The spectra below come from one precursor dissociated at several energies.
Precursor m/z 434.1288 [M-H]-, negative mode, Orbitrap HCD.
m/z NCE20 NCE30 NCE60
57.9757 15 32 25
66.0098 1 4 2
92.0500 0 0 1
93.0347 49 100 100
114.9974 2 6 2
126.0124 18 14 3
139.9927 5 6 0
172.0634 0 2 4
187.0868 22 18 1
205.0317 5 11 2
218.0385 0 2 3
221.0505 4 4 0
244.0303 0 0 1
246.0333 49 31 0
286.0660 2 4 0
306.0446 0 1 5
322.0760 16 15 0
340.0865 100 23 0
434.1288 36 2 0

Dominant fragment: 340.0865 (C16H14N5O2S-) at low energy, 93.0347 (C6H5O-) at high energy.
Fragments: 340.0865 C16H14N5O2S-; 322.0760 C16H12N5OS-; 246.0333 C11H8N3O2S-; 93.0347 C6H5O-
Formula: C22H21N5O3S
Smiles: Cc1c(C(=O)CSc2n[nH]c(COc3ccccc3)n2)c(=O)n(-c2ccccc2)n1C
